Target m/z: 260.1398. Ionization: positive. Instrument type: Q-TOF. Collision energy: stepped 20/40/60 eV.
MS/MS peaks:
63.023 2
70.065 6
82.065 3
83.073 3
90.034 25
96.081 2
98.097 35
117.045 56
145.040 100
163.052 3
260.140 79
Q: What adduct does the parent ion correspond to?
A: [M+H]+
Q: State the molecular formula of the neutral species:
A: C14H17N3O2
Q: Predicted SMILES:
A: CN1CCC(COC(=O)c2ccn3cncc3c2)C1
Q: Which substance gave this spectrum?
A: (1-methylpyrrolidin-3-yl)methyl imidazo[1,5-a]pyridine-7-carboxylate
